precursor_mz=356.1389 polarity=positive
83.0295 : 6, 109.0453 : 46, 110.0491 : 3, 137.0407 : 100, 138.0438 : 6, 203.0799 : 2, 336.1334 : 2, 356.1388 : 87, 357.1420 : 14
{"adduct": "[M+H]+", "formula": "C17H17F4N3O", "smiles": "Cc1ccc(C(=O)N2CCCC(c3ncc(C(F)(F)F)[nH]3)C2)cc1F", "name": "1-(3-fluoro-4-methylbenzoyl)-3-[5-(trifluoromethyl)-1H-imidazol-2-yl]piperidine", "instrument": "Bruker timsTOF Pro 2", "collision_energy": "20/40/60 eV combined", "ccs": "179.2"}
